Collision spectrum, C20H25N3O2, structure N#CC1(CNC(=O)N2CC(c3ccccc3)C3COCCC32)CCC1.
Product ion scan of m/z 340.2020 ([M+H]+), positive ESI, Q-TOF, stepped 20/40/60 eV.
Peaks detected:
strong (>30%): 340.203 [C20H26N3O2+] 204.139 [C13H18NO+]
medium (5-30%): 230.118 [C14H16NO2+] 141.071 [C11H9+] 131.086 [C10H11+] 129.070 [C10H9+] 120.081 [C8H10N+] 91.055 [C7H7+]
CCS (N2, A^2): 186.6
